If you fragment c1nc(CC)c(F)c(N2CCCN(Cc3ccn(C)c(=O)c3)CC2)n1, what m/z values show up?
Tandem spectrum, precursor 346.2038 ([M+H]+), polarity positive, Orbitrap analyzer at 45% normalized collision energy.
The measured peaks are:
- TALL: 182.109 [C9H13FN3+]
- MEDIUM: 346.204 [C18H25FN5O+] / 326.198 [C18H24N5O+] / 179.118 [C10H15N2O+] / 177.102 [C10H13N2O+] / 168.093 [C8H11FN3+] / 162.103 [C9H12N3+] / 154.077 [C7H9FN3+] / 136.075 [C8H10NO+] / 94.065 [C6H8N+]
- SHORT: 170.109 [C8H13FN3+] / 151.123 [C9H15N2+]
